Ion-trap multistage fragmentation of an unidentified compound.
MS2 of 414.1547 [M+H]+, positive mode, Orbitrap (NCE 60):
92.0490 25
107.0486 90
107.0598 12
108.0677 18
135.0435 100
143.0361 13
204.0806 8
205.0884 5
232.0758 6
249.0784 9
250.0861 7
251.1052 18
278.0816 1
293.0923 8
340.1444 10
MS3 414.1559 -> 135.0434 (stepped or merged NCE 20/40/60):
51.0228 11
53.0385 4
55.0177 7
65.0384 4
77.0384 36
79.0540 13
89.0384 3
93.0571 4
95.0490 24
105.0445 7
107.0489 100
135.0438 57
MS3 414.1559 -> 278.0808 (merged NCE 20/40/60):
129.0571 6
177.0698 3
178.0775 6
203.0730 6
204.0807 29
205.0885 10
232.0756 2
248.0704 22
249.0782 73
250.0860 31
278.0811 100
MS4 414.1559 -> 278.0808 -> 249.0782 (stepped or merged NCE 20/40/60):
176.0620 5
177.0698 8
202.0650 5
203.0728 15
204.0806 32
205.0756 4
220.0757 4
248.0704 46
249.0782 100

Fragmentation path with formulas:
C23H20N5O3+ -(C15H13N5O)-> C8H7O2+
Question: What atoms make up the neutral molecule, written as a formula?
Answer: C23H19N5O3
Question: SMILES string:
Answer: O=C(O)c1ccc(Cn2cc(-c3ccc(C(=O)NCc4cccnc4)cc3)nn2)cc1
